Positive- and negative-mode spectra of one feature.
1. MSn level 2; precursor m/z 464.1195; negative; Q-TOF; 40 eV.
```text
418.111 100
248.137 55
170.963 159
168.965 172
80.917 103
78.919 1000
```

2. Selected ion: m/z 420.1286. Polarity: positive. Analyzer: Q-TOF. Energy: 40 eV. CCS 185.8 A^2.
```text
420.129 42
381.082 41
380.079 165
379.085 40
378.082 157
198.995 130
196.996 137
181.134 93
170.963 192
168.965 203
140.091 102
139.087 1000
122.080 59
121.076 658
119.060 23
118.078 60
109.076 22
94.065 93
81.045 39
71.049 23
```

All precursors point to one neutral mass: 419.1213 from 464.1195 as [M+HCOO]-; 419.1213 from 420.1286 as [M+H]+.
Q: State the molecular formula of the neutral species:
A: C20H26BrN3O2
Q: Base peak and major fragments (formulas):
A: from the [M+HCOO]- precursor, 418.111 C20H25BrN3O2-; 168.965 C7H6Br-; 78.919 Br-
Q: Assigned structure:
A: CC(Cc1ccc(Br)cc1)NC(=O)C1CCOC1c1cnn(C(C)C)c1
